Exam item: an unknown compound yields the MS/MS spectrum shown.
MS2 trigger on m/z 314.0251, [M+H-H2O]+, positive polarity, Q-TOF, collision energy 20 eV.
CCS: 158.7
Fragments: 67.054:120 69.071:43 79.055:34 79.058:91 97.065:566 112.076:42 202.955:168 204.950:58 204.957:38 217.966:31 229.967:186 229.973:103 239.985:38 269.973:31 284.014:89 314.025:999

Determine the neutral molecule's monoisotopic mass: 331.0281
Q: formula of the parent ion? C13H13ClNO4S+
Assigned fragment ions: 284.014 C12H11ClNO3S+; 229.967 C8H5ClNO3S+; 202.955 C7H4ClO3S+; 112.076 C6H10NO+; 97.065 C6H9O+; 79.055 C6H7+; 69.071 C5H9+; 67.054 C5H7+
What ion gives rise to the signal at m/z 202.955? C7H4ClO3S+
Which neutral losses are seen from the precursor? CH2O (formaldehyde) to 284.014
Which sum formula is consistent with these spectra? C13H14ClNO5S
IHD? 7
List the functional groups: carboxylic acid; sulfonamide; benzene ring; pyrrolidine; aryl chloride
Top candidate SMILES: O=C(O)c1ccc(Cl)cc1S(=O)(=O)N1CC2COCC2C1
Identity: 2-[(3aR,6aS)-hexahydro-1H-furo[3,4-c]pyrrole-5-sulfonyl]-4-chlorobenzoic acid
